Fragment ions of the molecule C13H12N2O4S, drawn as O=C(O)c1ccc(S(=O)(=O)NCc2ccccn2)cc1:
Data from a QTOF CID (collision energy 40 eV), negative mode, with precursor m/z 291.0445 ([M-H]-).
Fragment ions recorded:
- Large (>30%): 139.993 / 156.013 / 171.023
- Medium (5-30%): 63.963 / 76.032 / 92.051 / 153.013 / 155.004
- Small (<5%): 107.061 / 247.054
